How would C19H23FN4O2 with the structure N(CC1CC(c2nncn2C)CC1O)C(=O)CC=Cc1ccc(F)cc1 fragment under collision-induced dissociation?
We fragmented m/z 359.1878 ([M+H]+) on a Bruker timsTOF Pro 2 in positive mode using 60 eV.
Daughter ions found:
strong (>30%): 115.055 135.061 146.072 147.080 162.103
medium (5-30%): 77.040 79.055 84.057 94.066 97.065 109.046 110.072 122.072 133.046 134.072 145.045 149.095 150.103 160.087 197.141
Ion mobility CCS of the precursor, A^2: 192.4
